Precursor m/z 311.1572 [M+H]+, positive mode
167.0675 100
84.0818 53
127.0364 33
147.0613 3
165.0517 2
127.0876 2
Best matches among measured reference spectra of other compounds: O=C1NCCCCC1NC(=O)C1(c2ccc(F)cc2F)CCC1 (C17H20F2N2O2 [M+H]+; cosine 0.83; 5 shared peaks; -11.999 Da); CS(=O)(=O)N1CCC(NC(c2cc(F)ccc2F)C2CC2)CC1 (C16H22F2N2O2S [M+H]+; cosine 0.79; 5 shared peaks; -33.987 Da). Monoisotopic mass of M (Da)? 310.1493. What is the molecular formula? C16H20F2N2O2. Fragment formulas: 167.0675 C10H9F2+; 127.0364 C7H5F2+; 84.0818 C5H10N+. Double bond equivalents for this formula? 7. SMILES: O=C(NC1CCCc2c(F)cc(F)cc21)NC1CCCC1O. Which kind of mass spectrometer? Bruker timsTOF Pro 2. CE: 40 eV. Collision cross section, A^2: 170.4.
